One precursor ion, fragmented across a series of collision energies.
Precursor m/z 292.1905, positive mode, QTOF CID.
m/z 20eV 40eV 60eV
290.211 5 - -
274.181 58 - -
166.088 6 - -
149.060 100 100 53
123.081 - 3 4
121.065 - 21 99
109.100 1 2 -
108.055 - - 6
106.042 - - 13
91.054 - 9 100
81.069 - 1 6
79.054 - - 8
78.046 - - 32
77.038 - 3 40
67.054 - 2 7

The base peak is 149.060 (C9H9O2+) when the collision energy is low and 91.054 (C7H7+) when it is high.
Q: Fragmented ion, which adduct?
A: [M+H]+
Q: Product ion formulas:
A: 274.181 C17H24NO2+, 149.060 C9H9O2+, 121.065 C8H9O+, 106.042 C7H6O+, 91.054 C7H7+, 78.046 C6H6+, 77.038 C6H5+
Q: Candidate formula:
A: C17H25NO3
Q: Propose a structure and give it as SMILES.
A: COc1ccc(C(=O)NCC2(O)CCCCCC2)c(C)c1
Q: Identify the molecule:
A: N-[(1-hydroxycycloheptyl)methyl]-4-methoxy-2-methylbenzamide
